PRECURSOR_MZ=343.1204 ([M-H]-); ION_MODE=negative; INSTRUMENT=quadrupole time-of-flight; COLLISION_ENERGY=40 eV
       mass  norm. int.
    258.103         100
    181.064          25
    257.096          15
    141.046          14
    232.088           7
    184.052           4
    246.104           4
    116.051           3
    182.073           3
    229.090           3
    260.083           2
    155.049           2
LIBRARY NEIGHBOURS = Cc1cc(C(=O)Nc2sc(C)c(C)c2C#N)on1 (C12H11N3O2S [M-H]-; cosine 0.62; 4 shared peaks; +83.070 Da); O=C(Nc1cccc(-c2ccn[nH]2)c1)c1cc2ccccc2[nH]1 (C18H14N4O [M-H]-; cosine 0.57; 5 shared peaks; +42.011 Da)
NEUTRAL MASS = 344.1273
FORMULA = C20H16N4O2
FRAGMENTS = 246.104 C16H12N3-, 232.088 C15H10N3-, 184.052 C10H6N3O-, 141.046 C9H5N2-
SMILES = n1c(-c2ccccc2)cc(NC(=O)c2cc(C)no2)n1-c1ccccc1
